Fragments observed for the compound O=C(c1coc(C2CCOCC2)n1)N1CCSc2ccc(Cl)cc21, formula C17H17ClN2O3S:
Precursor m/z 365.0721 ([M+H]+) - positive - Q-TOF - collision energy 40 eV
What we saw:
180.066, int 1.000 "C9H10NO3+"
152.071, int 0.362 "C8H10NO2+"
150.055, int 0.359 "C8H8NO2+"
94.066, int 0.269 "C6H8N+"
122.061, int 0.219 "C7H8NO+"
134.061, int 0.188 "C8H8NO+"
124.076, int 0.177 "C7H10NO+"
96.081, int 0.165 "C6H10N+"
106.066, int 0.152 "C7H8N+"
162.055, int 0.151 "C9H8NO2+"
198.076, int 0.062
79.055, int 0.055
